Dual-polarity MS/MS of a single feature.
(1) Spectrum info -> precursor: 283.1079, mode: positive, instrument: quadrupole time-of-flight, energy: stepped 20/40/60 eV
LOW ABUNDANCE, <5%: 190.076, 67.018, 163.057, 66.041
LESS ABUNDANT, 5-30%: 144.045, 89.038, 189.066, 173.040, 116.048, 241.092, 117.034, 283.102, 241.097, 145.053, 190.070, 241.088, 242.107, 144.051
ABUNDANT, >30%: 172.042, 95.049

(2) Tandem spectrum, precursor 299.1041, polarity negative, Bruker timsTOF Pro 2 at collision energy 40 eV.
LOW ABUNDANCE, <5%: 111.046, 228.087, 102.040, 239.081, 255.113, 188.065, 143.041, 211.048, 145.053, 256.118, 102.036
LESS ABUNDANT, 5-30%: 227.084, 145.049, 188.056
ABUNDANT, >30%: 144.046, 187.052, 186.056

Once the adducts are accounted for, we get 300.1112 from 283.1079 as [M+H-H2O]+, 300.1114 from 299.1041 as [M-H]-.
1. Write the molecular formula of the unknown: C16H16N2O4
2. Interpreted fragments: from the [M-H]- precursor, 227.084 C13H11N2O2-; 187.052 C10H7N2O2-; 186.056 C11H8NO2-; 144.046 C9H6NO-; 111.046 C6H7O2-
3. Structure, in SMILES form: O=C(O)CC1(NC(=O)c2cccc(-c3cnco3)c2)CCC1
4. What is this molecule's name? 2-{1-[3-(1,3-oxazol-5-yl)benzamido]cyclobutyl}acetic acid
